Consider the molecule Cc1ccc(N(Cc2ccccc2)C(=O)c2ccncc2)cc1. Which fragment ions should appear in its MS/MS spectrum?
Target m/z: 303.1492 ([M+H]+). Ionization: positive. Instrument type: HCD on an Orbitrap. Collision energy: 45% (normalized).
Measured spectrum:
# ABUNDANT (above 30% of base peak)
79.0416 [C5H5N+]
# LESS ABUNDANT (5-30%)
80.0494 [C5H6N+]	184.0997 [C12H12N2+]	196.1124 [C14H14N+]	197.0712 [C12H9N2O+]	212.0949 [C13H12N2O+]	285.1393 [C20H17N2+]
